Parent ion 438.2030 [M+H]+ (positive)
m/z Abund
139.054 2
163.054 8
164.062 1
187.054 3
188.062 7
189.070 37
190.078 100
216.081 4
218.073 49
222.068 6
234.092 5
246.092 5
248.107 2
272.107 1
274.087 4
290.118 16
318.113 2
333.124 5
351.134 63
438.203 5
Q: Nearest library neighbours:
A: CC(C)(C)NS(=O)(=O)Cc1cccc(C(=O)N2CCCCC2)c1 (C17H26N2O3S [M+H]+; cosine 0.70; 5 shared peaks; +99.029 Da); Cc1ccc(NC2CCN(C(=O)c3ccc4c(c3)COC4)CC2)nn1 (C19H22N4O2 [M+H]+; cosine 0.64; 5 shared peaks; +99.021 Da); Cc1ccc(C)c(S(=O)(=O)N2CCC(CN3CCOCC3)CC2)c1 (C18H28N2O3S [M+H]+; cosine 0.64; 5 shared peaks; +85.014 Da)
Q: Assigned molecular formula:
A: C24H27N3O5
Q: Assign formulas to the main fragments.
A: 351.134 C20H19N2O4+, 290.118 C19H16NO2+, 218.073 C16H10O+, 190.078 C15H10+, 189.070 C15H9+
Q: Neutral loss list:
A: C4H9NO (morpholine) to 351.134
Q: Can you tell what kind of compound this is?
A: Benzoic acids and derivatives
Q: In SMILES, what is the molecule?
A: CC(O)C(NC(=O)c1ccc(C#Cc2ccc(CN3CCOCC3)cc2)cc1)C(=O)NO
Q: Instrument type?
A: Orbitrap ID-X, MSn scans merged into one pseudo-MS2
Q: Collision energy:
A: merged NCE 20/30/40/60
